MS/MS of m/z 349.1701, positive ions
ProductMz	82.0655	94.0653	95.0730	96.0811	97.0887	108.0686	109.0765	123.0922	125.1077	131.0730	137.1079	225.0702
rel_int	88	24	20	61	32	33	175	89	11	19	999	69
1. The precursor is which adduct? [M+H]+
2. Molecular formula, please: C17H24N4O2S
3. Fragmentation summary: 225.0702 C10H13N2O2S+, 137.1079 C8H13N2+, 123.0922 C7H11N2+, 109.0765 C6H9N2+, 108.0686 C6H8N2+
4. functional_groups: aniline nitrogen; sulfonamide; benzene ring; pyrazole
5. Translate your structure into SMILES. Cc1c(CN2CCc3cc(S(=O)(=O)NC)ccc32)c(C)nn1CC
6. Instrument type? Bruker timsTOF Pro 2
7. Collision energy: 40 eV
8. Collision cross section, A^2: 193.1
